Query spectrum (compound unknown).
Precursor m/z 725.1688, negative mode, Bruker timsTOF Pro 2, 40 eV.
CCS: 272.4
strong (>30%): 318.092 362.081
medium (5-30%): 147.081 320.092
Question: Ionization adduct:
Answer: [2M-H]-
Question: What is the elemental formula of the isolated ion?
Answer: C32H33N6O10S2-
Question: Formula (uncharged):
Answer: C16H17N3O5S
Question: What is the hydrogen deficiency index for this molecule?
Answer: 10
Question: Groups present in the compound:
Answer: carboxylic acid; sulfonamide; benzene ring; pyrimidine
Question: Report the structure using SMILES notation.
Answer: CC1(C)Cc2cc(S(=O)(=O)NCc3ncc(C(=O)O)cn3)ccc2O1
Question: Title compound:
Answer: 2-[(2,2-dimethyl-2,3-dihydro-1-benzofuran-5-sulfonamido)methyl]pyrimidine-5-carboxylic acid
